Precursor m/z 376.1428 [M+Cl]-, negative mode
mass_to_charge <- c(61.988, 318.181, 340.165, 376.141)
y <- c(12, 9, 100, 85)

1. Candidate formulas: C16H27ClF3NO (+0.2 ppm), C13H24N7O2P (+1.4 ppm), C19H23N3O3 (-1.6 ppm), C14H23F4N3O2 (+2.2 ppm), C14H32ClN3S2 (+2.3 ppm); 21 CHNOPSFCl formulas within 5 ppm
2. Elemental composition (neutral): C19H23N3O3
3. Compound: N-methyl-3-({[4-(1H-pyrrol-1-yl)tetrahydro-2H-pyran-4-yl]acetyl}amino)benzamide
4. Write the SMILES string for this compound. CNC(=O)c1cccc(NC(=O)CC2(n3cccc3)CCOCC2)c1
5. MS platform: Orbitrap ID-X
6. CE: NCE 15%
